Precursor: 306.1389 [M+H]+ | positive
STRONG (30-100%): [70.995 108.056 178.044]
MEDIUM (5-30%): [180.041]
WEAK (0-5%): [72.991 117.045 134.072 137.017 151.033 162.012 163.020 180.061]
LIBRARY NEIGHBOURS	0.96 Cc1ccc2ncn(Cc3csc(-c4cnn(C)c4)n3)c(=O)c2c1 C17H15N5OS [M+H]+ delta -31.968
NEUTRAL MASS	305.1310
FORMULA	C14H19N5OS
SMILES	c1c(-c2nc(CN3CCN(C(C)=O)CC3)cs2)cnn1C
INSTRUMENT	Bruker timsTOF Pro 2
COLLISION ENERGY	40 eV
CCS	172.3
